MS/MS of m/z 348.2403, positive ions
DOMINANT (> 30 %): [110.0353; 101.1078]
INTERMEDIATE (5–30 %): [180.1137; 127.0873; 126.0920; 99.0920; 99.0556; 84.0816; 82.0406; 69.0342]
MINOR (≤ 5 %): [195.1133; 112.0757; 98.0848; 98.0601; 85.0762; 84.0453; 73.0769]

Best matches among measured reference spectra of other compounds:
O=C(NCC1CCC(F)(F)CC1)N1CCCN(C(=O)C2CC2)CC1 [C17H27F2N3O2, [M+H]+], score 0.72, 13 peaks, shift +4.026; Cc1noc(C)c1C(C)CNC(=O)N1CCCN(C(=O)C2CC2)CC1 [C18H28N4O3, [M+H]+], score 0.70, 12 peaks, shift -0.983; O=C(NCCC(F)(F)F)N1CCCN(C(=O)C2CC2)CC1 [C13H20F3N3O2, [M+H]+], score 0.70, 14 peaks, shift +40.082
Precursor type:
[M+H]+
Possible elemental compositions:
C18H29N5O2 (+2.6 ppm), C17H33NO6 (+6.4 ppm), C15H30F5N3 (-8.5 ppm); 13 CHNOPSFCl formulas within 10 ppm
Based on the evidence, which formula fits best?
C18H29N5O2
Major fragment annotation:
127.0873 C6H11N2O+; 110.0353 C4H4N3O+; 101.1078 C5H13N2+; 84.0816 C5H10N+; 69.0342 C4H5O+
Neutral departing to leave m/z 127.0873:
C12H19N3O
Proposed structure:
CC(C)CCn1ccc(NC(=O)N2CCCN(C(=O)C3CC3)CC2)n1
Compound:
4-cyclopropanecarbonyl-N-[1-(3-methylbutyl)-1H-pyrazol-3-yl]-1,4-diazepane-1-carboxamide
MS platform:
Bruker timsTOF Pro 2
Collision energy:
60 eV
CCS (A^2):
184.1
